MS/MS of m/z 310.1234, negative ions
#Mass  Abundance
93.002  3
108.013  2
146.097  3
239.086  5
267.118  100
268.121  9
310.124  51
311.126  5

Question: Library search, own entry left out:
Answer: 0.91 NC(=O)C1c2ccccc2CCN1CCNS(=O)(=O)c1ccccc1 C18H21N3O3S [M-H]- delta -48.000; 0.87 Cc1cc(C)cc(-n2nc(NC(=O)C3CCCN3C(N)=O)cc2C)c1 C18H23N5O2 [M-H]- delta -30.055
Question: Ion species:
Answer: [M-H]-
Question: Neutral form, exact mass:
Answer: 311.1304
Question: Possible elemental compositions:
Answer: C14H21N3O3S (+1.0 ppm), C14H19ClFN5 (-2.0 ppm), C12H23FNO5P (+2.9 ppm), C12H18FN7S (-7.0 ppm), C10H21N3O8 (-7.0 ppm); 35 CHNOPSFCl formulas within 10 ppm
Question: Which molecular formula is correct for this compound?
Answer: C14H21N3O3S
Question: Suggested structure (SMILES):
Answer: CCS(=O)(=O)NCCN1CCc2ccccc2C1C(N)=O
Question: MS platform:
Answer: Bruker timsTOF Pro 2
Question: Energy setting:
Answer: 20 eV
Question: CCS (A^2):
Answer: 171.1
